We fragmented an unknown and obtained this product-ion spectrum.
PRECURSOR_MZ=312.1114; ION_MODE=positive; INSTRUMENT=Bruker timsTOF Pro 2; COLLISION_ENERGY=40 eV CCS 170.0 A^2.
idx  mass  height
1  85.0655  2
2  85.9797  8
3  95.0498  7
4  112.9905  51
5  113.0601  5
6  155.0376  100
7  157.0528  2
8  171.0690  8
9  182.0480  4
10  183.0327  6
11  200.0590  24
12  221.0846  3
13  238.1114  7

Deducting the [M+H]+ adduct from the precursor gives 312.1114 - 1.0073 = 311.1041 Da.
Accurate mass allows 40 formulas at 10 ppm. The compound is C14H18ClN3O3 (+1.5 ppm, 7 rings plus double bonds).
How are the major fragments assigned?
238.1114 C12H17ClN3+, loss of C2H2O3
200.0590 C8H11ClN3O+, loss of C6H8O2
183.0327 C8H8ClN2O+, loss of C6H11NO2
182.0480 C8H9ClN3+, loss of C6H10O3
155.0376 C7H8ClN2+, loss of C7H11NO3
113.0601 C6H9O2+, loss of C8H10ClN3O
112.9905 C4H2ClN2+, loss of C10H17NO3
95.0498 C6H7O+, loss of C8H12ClN3O2
What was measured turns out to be CC(C)c1ncc(Cl)c(C(=O)NC(C)(C(=O)O)C2CC2)n1, i.e. C14H18ClN3O3.
